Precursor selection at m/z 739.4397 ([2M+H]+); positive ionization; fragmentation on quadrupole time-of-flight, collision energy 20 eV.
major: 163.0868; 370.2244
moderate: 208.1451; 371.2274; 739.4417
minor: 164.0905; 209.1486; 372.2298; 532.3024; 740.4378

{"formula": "C20H27N5O2", "fragments": "370.2244 C20H28N5O2+; 208.1451 C11H18N3O+; 163.0868 C9H11N2O+", "rdbe": "10", "smiles": "n1(C(C)(C)C)nc(C2CC2)cc1C(=O)NC(C)c1ccc(NC(N)=O)cc1"}
